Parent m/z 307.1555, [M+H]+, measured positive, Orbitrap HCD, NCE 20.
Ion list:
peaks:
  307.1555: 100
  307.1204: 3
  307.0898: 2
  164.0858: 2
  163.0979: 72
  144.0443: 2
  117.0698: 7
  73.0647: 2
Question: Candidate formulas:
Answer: C18H18N4O (+0.5 ppm), C10H19F5N4O (+1.0 ppm), C7H21ClF2N8O (-4.1 ppm), C13H18F4N4 (+4.8 ppm); 14 CHNOPSFCl formulas within 5 ppm
Question: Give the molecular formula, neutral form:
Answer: C18H18N4O
Question: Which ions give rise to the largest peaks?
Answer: 163.0979 C8H11N4+, 117.0698 C9H9+
Question: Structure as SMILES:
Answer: CCn1c(NC(=O)C2Cc3ccccc3C2)nc2cccnc21
